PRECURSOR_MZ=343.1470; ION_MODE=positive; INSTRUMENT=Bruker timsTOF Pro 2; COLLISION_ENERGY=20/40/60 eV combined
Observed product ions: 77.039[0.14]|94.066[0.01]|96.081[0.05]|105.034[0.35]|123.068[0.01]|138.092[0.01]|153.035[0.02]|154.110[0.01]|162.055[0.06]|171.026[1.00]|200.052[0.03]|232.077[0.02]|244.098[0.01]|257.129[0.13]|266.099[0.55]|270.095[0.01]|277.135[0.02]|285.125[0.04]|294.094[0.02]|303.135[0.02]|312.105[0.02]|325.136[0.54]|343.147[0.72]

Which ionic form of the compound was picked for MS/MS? [M+H]+. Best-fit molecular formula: C16H20F2N2O4. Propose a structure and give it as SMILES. CNC(=O)CC1(O)CCCN(Cc2cccc3c2OC(F)(F)O3)C1.
